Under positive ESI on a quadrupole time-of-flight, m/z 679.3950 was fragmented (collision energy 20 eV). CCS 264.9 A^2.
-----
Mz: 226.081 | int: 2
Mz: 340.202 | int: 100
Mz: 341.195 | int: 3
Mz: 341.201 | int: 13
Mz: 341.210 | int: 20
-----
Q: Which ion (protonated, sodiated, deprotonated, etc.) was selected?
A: [2M+H]+
Q: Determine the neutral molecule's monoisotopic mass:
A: 339.1947
Q: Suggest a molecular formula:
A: C20H25N3O2
Q: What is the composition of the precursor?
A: C40H51N6O4+
